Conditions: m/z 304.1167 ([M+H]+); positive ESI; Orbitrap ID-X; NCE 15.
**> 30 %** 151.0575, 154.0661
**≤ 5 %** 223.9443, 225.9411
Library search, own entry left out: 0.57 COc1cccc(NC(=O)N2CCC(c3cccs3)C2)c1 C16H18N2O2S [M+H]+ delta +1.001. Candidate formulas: C17H18FNOS (+0.4 ppm), C9H14FN7O4 (+1.0 ppm), C7H16F3N7OS (+1.7 ppm), C9H22FN3O3S2 (+2.5 ppm), C9H22NO8P (+3.7 ppm); 19 CHNOPSFCl formulas within 5 ppm. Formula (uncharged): C17H18FNOS. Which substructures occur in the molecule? amide; benzene ring; thiophene; aryl fluoride. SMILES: O=C(Cc1ccc(F)cc1)NC1(c2cccs2)CCCC1.
